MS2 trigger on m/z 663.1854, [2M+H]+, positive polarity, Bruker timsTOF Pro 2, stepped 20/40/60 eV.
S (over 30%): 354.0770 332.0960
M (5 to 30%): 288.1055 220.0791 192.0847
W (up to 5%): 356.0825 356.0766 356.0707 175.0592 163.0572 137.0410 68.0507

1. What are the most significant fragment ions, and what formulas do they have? 332.0960 C17H18NO4S+; 288.1055 C16H18NO2S+; 220.0791 C12H14NOS+
2. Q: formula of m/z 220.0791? C12H14NOS+
3. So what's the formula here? C17H17NO4S
4. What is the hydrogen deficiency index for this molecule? 10
5. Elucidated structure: CN1CCC(Sc2cccc(COC(=O)c3ccco3)c2)C1=O
6. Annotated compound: {3-[(1-methyl-2-oxopyrrolidin-3-yl)sulfanyl]phenyl}methyl furan-2-carboxylate
